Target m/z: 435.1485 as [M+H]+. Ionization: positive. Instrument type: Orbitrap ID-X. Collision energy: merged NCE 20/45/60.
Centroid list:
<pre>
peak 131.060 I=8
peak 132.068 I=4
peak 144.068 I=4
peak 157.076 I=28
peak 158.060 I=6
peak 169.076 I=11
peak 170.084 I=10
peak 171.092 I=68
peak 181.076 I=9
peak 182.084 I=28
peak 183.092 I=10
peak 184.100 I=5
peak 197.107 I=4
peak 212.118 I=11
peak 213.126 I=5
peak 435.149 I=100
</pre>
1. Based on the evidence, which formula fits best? C23H22N4O3S
2. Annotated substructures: sulfonamide, benzene ring, pyridine, piperidine
3. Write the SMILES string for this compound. Cc1nc(-c2ccc(S(=O)(=O)N3CCC(c4ccc5cccnc5n4)CC3)cc2)co1
